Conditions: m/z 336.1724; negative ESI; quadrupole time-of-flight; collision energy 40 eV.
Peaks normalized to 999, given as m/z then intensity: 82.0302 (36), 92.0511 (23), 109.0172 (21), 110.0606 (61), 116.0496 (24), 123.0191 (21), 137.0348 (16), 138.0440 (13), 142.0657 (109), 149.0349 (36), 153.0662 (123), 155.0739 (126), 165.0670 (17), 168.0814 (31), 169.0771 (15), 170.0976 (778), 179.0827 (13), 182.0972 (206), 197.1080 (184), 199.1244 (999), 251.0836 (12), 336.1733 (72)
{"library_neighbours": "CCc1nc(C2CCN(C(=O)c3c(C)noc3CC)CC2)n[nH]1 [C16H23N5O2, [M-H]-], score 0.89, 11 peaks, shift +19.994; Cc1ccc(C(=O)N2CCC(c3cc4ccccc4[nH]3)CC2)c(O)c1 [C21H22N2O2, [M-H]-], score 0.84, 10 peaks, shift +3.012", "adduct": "[M-H]-", "candidate_formulas": "C20H23N3O2 (+1.9 ppm), C17H27N3O2S (-8.1 ppm), C15H21F2N7 (-8.8 ppm); 29 CHNOPSFCl formulas within 10 ppm", "formula": "C20H23N3O2", "precursor_ion": "C20H22N3O2-", "smiles": "CCc1noc(C)c1C(=O)N1CCC(c2cc3ccccc3[nH]2)CC1", "name": "2-[1-(3-ethyl-5-methyl-1,2-oxazole-4-carbonyl)piperidin-4-yl]-1H-indole"}
